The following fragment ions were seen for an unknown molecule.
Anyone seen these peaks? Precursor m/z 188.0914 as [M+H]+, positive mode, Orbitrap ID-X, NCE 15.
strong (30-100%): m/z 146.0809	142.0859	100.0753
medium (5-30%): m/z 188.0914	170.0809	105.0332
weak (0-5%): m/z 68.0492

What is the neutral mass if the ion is [M+H]+? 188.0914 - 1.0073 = 187.0841 Da.
Only C8H13NO4 fits within 5 ppm (-1.8 ppm, RDBE 3).
Consistent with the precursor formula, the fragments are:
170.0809 C8H12NO3+, loss of water (H2O)
146.0809 C6H12NO3+, loss of ketene (C2H2O)
142.0859 C7H12NO2+, loss of formic acid (or H2O + CO) (CH2O2)
100.0753 C5H10NO+, loss of C3H4O3
68.0492 C4H6N+, loss of C4H8O4
Putative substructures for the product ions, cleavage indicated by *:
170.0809 *C(=O)C1CC(OC)CN1C(C)=O
146.0809 *N1CC(OC)CC1C(=O)O
142.0859 *C1CC(OC)CN1C(C)=O
100.0753 *C1CC(OC)CN1*
Our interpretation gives (2R,4S)-1-acetyl-4-methoxypyrrolidine-2-carboxylic acid (C8H13NO4): COC1CC(C(=O)O)N(C(C)=O)C1
